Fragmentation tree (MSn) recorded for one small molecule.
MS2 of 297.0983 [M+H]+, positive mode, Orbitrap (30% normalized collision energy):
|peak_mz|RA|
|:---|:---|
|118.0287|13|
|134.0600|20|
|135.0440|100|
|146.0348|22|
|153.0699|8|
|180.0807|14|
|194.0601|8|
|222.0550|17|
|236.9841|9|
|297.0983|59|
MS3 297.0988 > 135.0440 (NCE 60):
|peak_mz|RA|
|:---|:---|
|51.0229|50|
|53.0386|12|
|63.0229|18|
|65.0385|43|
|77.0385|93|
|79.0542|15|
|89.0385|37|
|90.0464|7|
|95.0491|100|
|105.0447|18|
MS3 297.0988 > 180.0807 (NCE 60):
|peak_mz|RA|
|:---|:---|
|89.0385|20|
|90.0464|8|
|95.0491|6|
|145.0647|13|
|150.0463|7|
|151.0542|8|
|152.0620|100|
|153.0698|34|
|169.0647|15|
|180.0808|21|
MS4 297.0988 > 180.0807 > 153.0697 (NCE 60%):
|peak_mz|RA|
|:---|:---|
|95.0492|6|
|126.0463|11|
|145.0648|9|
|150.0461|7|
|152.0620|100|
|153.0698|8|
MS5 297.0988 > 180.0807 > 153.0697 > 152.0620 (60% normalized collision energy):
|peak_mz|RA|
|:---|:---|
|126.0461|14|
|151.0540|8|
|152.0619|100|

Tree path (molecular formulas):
C15H13N4O3+ -(C7H6N4O)-> C8H7O2+
1. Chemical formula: C15H12N4O3
2. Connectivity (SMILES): O=C(O)c1cccc(CNC(=O)c2ccc3n[nH]nc3c2)c1
